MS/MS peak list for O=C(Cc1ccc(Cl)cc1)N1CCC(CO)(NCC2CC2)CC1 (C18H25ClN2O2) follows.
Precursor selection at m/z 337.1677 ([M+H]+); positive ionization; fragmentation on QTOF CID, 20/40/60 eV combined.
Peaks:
msms = [
    (84.0818, 3),
    (85.0659, 2),
    (89.0396, 2),
    (94.0660, 2),
    (96.0820, 28),
    (97.0658, 3),
    (114.0925, 44),
    (125.0163, 54),
    (248.0852, 4),
    (254.0950, 7),
    (266.0951, 100),
    (283.1220, 13),
    (337.1685, 87)
]
